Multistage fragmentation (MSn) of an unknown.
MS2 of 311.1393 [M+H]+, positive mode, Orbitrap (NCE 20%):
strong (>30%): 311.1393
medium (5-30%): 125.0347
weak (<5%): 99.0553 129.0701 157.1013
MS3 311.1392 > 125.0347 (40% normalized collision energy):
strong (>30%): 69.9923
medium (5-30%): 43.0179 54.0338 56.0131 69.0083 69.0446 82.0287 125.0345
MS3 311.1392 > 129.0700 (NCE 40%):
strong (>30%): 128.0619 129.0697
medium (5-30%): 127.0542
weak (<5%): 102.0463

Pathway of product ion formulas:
C18H19N2O3+ -(C13H14O)-> C5H5N2O2+
C18H19N2O3+ -(C8H10N2O3)-> C10H9+
{"formula": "C18H18N2O3", "smiles": "Cc1cc(N2C(=O)C3CCC(c4ccccc4)CC3C2=O)no1"}
